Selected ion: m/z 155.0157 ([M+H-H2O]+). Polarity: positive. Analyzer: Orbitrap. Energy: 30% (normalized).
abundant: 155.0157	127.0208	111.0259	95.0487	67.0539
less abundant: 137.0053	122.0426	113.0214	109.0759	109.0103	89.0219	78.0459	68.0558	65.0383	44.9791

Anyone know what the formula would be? C7H8O3S
Determine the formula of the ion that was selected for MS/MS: C7H7O2S+
